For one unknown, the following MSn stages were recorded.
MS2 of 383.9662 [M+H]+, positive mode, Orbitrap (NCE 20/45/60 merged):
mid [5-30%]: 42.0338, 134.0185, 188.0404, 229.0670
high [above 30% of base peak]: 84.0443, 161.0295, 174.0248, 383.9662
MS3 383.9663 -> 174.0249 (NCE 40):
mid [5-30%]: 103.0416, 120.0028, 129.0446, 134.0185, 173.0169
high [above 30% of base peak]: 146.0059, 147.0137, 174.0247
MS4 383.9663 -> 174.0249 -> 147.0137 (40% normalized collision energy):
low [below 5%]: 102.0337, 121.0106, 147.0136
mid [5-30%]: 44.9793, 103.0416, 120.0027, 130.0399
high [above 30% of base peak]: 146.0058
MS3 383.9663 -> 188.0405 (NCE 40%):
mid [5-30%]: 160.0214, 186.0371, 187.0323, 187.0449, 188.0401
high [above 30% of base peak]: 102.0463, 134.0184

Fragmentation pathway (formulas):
C13H11IN3OS+ -(C4H5INO)-> C9H6N2S+ -(CHN)-> C8H5NS+
C13H11IN3OS+ -(C3H3INO)-> C10H8N2S+
Q: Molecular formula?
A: C13H10IN3OS
Q: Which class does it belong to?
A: Azoles / Thiazoles
Q: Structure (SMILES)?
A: c1cc(I)ccc1-c1csc(N2N=C(C)CC2=O)n1
